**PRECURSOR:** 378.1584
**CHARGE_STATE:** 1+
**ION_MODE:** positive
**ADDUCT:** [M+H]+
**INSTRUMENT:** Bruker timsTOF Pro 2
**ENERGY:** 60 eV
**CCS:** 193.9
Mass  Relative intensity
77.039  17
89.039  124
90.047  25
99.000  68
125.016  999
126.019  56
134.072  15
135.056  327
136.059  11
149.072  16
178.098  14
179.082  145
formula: C19H24ClN3O3
smiles: C1(C)OC(C)Cc2c(C(=O)N(CCCO)Cc3cccc(Cl)c3)n[nH]c21
